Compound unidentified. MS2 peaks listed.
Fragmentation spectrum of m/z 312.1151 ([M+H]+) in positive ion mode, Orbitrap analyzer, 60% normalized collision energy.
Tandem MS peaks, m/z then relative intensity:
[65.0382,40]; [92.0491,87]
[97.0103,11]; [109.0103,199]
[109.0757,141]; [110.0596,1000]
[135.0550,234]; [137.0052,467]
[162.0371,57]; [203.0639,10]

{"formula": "C17H17N3OS", "smiles": "O=C(CC(c1ccsc1)n1cccc1)NCc1ccccn1", "name": "EiM08-39258"}
